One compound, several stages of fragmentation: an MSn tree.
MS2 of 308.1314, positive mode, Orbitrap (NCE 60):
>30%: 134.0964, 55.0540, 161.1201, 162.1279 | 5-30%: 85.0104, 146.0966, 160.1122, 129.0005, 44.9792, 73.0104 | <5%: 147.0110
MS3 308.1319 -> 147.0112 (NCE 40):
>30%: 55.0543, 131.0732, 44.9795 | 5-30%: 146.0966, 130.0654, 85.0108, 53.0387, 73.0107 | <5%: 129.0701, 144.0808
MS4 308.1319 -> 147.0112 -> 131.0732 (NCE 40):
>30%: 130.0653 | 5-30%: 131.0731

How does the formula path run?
C16H22NO3S+ -(C11H15N)-> C5H7O3S+
adduct	[M+H]+
formula	C16H21NO3S
smiles	S1(=O)(=O)CCC(C(=O)N2CCCc3c(C)cc(C)cc32)C1
